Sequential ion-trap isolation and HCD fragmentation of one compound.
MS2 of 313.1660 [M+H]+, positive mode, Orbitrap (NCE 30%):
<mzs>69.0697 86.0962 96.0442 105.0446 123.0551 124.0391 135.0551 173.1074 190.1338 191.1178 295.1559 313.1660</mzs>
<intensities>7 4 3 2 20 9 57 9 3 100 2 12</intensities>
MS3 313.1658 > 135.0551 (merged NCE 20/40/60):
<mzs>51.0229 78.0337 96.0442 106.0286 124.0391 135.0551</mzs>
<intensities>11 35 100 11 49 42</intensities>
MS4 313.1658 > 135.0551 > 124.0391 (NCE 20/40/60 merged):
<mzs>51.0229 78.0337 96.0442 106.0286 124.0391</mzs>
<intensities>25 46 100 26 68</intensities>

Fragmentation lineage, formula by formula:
C17H21N4O2+ -(C10H14N2O)-> C7H7N2O+
{"formula": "C17H20N4O2", "smiles": "O=C(NCCCCCNC(=O)c1ccccn1)c1ccccn1", "name": "N,N'-pentane-1,5-diyldipyridine-2-carboxamide"}
